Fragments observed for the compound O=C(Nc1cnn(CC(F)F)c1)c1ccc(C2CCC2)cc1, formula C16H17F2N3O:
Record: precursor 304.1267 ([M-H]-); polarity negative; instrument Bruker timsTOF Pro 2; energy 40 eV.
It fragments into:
LARGE, >30% at m/z 108.020 211.075 276.097.
MEDIUM, 5-30% at m/z 181.077 184.064 209.071 239.107.
SMALL, <5% at m/z 103.054 182.048 229.078 277.104 304.128.
Ion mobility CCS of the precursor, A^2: 180.2
